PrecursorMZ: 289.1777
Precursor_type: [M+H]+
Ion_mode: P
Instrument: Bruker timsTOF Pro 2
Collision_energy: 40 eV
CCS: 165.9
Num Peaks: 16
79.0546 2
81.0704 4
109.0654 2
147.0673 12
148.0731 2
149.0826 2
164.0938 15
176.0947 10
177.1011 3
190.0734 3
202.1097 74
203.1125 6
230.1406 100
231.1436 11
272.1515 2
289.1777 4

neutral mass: 288.1699
precursor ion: C14H21N6O+
formula: C14H20N6O
smiles: Cc1nc(N2CCCCC2CC(N)=O)c2cnn(C)c2n1
